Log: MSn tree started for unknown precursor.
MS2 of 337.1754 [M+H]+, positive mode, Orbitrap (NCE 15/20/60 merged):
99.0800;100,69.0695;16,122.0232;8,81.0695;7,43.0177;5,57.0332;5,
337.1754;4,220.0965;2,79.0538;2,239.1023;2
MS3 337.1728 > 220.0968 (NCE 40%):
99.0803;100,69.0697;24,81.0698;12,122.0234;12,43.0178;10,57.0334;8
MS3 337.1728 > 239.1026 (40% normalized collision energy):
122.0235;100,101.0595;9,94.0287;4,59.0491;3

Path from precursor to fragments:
C17H25N2O5+ -(C5H11NO2)-> C12H14NO3+
C17H25N2O5+ -(C6H10O)-> C11H15N2O4+
FORMULA: C17H24N2O5
SMILES: O=C(CCCNC(=O)c1ccc(OCC2CCOCC2)nc1)OC
